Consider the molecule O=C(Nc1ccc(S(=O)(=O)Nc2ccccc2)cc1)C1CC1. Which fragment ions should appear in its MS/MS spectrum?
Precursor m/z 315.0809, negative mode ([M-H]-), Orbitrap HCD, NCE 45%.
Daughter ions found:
159.0692 100 (C10H9NO-)
315.0821 62 (C16H15N2O3S-)
122.0248 55
182.0852 54
175.0641 52
92.0505 41 (C6H6N-)
251.1196 40
160.0770 27 (C10H10NO-)
155.0049 18 (C6H5NO2S-)
91.0427 17 (C6H5N-)
247.0553 9 (C12H11N2O2S-)
223.0314 9
183.0930 8
246.0473 6 (C12H10N2O2S-)
162.0562 6
181.9921 4 (C7H4NO3S-)
